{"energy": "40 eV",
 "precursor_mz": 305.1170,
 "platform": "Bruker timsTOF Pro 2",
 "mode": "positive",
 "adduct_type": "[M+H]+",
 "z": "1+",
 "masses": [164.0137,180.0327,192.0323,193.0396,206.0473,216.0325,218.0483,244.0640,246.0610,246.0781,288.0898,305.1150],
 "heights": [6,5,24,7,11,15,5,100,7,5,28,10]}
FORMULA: C15H17ClN4O
SMILES: NC(=O)CC1CCN(c2ccc3cc(Cl)cnc3n2)CC1
